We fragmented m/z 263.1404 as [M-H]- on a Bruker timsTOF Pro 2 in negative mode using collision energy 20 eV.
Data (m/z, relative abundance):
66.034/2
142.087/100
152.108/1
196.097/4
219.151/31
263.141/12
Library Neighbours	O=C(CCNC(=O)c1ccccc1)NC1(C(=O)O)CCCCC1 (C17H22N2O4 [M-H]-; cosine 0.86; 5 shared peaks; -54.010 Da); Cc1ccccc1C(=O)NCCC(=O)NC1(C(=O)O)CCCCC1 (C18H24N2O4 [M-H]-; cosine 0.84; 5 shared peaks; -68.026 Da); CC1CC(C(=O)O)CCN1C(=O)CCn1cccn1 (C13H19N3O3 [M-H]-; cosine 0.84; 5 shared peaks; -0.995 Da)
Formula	C14H20N2O3
Neutral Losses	CO2 (carbon dioxide) to 219.151
Groups	carboxylic acid, amide, piperidine
Smiles	O=C(O)CC1CCCCN1C(=O)CCn1cccc1
Name	2-{1-[3-(1H-pyrrol-1-yl)propanoyl]piperidin-2-yl}acetic acid
